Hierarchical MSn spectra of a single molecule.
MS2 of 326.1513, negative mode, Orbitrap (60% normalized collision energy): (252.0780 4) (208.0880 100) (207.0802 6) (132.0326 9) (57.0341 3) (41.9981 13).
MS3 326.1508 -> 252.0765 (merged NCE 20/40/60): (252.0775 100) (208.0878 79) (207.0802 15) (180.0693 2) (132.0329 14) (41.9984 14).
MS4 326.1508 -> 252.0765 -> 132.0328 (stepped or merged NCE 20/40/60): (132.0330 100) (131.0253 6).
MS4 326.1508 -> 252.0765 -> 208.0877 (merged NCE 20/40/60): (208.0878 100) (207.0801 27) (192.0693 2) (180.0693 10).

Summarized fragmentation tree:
C18H20N3O3- -(C4H10O)-> C14H10N3O2- -(C7H6NO)-> C7H4N2O-
C18H20N3O3- -(C4H10O)-> C14H10N3O2- -(CO2)-> C13H10N3-
1. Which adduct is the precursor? [M-H]-
2. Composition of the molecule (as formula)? C18H21N3O3
3. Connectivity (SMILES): CC(C)(C)OC(=O)Nc1ccccc1NC(=O)c1ccc(N)cc1
